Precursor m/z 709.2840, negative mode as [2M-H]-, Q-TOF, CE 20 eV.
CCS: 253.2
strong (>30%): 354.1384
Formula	C17H25NO5S
Fragments	354.1384 C17H24NO5S-
